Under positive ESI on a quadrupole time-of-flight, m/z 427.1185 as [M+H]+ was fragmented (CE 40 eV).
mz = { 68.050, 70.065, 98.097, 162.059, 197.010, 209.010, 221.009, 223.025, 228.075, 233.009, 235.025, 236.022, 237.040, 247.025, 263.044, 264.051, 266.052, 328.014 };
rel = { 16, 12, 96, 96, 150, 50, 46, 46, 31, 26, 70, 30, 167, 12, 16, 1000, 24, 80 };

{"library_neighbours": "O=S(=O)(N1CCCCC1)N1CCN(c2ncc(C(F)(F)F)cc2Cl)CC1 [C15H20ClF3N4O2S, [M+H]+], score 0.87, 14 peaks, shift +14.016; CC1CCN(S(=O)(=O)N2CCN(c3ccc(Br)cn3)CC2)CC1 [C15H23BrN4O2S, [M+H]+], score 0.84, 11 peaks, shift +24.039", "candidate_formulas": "C16H22ClF3N4O2S (+1.9 ppm), C13H25F2O11P (+2.3 ppm), C23H10N10 (+5.2 ppm), C14H16ClFN10O3 (+7.7 ppm); 268 CHNOPSFCl formulas within 10 ppm", "formula": "C16H22ClF3N4O2S", "fragments": "264.051 C10H10ClF3N3+, 237.040 C9H9ClF3N2+, 162.059 C6H12NO2S+", "smiles": "C1CCCCN(S(=O)(=O)N2CCN(c3ncc(C(F)(F)F)cc3Cl)CC2)C1"}
